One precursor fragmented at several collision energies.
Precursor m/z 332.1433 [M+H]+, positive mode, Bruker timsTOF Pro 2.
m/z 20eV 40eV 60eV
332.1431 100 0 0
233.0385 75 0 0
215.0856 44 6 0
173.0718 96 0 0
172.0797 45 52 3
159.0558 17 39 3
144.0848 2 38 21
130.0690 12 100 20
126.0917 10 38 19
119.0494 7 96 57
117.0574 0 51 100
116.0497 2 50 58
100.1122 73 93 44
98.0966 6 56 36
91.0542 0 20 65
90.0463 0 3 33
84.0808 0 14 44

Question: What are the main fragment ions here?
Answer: 233.0385 C11H9N2O2S+, 172.0797 C8H14NOS+, 159.0558 C9H7N2O+, 144.0848 C7H14NS+, 130.0690 C6H12NS+, 126.0917 C7H12NO+, 100.1122 C6H14N+, 98.0966 C6H12N+
Question: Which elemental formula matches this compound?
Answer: C17H21N3O2S
Question: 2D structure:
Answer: Cc1ccccc1-c1nnc(SCC(=O)N2CCC(C)CC2)o1
Question: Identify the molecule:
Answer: 2-{[5-(2-methylphenyl)-1,3,4-oxadiazol-2-yl]sulfanyl}-1-(4-methylpiperidin-1-yl)ethan-1-one
